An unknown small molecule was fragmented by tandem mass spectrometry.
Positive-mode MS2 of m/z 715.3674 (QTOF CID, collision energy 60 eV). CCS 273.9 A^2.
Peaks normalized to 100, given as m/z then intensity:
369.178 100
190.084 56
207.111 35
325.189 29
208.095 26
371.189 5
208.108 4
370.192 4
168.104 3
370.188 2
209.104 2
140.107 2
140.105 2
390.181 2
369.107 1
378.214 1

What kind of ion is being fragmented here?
[2M+Na]+
Neutral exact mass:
346.1893
Formula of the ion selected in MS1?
C38H52N4NaO8+
Peak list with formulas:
369.178 C19H26N2NaO4+, 207.111 C9H16N2NaO2+, 190.084 C9H13NNaO2+
Label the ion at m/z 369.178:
C19H26N2NaO4+
What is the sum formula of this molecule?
C19H26N2O4
Degree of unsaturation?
8
Anyone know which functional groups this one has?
carboxylic acid; amide; lactam; benzene ring
Which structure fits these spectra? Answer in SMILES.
O=C(CN1CCCCCCC1=O)NC(C(=O)O)c1cc(C)cc(C)c1
